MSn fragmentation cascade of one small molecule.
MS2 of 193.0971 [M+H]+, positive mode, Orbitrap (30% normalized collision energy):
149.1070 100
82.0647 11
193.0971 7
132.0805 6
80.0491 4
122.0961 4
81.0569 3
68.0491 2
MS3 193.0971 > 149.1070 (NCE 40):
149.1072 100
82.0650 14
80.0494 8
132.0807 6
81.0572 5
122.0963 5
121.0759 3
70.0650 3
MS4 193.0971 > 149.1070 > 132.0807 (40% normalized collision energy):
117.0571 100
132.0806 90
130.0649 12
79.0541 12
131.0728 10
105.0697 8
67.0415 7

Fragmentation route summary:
C10H13N2O2+ -(CO2)-> C9H13N2+ -(H3N)-> C9H10N+
{"formula": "C10H12N2O2", "smiles": "O=C(O)c1ccncc1N1CCCC1"}
